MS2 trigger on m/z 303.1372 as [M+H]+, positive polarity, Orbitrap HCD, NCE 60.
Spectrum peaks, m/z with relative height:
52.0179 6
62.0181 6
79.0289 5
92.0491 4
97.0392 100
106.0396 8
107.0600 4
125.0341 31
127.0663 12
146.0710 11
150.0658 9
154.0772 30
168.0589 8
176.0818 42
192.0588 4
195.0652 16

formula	C14H15FN6O
groups	amide; piperazine; pyrimidine; aryl fluoride
smiles	Cc1ncnc(N2CCN(C(=O)c3cnccn3)CC2)c1F
name	5-fluoro-4-methyl-6-[4-(pyrazine-2-carbonyl)piperazin-1-yl]pyrimidine
